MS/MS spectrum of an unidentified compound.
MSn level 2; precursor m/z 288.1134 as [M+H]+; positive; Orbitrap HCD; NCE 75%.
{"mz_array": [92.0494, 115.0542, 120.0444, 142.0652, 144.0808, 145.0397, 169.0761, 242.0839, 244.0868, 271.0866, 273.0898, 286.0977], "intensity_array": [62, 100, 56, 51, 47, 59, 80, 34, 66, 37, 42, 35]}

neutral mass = 287.1059
precursor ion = C18H14N3O+
fragments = 244.0868 C16H10N3+, 145.0397 C8H5N2O+, 115.0542 C9H7+
formula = C18H13N3O
rdbe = 14
class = Pyridoindoles
groups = benzene ring; indole; pyrimidine
name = Rutaecarpine
smiles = O=c1c2ccccc2nc2n1CCc1c-2[nH]c2ccccc12
